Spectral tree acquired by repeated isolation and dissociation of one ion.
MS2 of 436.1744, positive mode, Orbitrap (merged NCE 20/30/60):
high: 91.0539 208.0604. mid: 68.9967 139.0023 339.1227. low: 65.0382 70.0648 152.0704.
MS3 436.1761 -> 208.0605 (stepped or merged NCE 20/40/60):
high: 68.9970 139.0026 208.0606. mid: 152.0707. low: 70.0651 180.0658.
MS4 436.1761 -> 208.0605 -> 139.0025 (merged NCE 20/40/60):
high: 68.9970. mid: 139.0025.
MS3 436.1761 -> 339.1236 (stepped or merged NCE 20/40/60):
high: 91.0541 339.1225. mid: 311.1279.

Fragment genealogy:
C25H26NO6+ -(C15H16O2)-> C10H10NO4+ -(C4H7N)-> C6H3O4+
Q: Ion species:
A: [M+H]+
Q: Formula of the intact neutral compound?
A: C25H25NO6
Q: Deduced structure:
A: COc1ccc(C2CCCN2C(=O)c2cc(=O)c(OCc3ccccc3)co2)c(OC)c1
